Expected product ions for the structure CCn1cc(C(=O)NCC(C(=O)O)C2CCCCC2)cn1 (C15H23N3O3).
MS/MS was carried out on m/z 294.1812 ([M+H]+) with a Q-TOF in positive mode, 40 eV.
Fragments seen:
# high
123.0548 [C6H7N2O+]
# mid
139.0490,105.0460 [C6H5N2+],96.0450 [C5H6NO+],141.0670,109.1015 [C8H13+],95.0255 [C4H3N2O+],109.0754,95.0361 [C5H5NO+]
# low
104.0577
CCS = 254.7
